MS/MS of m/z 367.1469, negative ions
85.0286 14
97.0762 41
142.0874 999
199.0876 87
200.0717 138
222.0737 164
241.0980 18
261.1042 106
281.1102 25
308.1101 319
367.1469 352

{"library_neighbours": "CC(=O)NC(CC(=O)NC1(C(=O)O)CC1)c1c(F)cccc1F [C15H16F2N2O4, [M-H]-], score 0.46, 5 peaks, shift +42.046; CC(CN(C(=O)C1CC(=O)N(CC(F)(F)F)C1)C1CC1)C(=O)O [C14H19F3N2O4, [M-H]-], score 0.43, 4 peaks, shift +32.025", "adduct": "[M-H]-", "formula": "C18H22F2N2O4", "name": "3-[N-cyclopropyl-3-(2,6-difluorophenyl)-3-acetamidopropanamido]-2-methylpropanoic acid", "smiles": "CC(=O)NC(CC(=O)N(CC(C)C(=O)O)C1CC1)c1c(F)cccc1F", "instrument": "Bruker timsTOF Pro 2", "collision_energy": "20 eV", "ccs": "184.2"}
